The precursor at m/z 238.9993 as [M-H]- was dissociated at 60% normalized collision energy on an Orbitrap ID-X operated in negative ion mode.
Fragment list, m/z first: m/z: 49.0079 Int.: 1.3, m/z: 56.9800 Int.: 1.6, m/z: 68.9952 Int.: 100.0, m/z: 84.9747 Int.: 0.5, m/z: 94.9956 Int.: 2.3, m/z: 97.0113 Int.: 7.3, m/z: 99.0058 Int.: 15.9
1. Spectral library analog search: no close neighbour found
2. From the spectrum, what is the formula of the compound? C8H7F3O3S
3. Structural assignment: O=C(O)c1ccc(COCC(F)(F)F)s1
